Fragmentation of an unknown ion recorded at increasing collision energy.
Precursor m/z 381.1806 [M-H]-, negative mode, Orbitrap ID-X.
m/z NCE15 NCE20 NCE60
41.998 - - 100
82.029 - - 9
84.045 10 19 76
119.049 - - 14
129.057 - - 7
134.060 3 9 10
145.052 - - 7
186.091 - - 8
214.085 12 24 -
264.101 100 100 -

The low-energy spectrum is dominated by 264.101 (C17H14NO2-), the high-energy spectrum by 41.998 (CNO-).
{"formula": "C22H26N2O4", "smiles": "COC(=O)CCCNC(=O)C(Cc1ccccc1)NC(=O)c1ccc(C)cc1"}
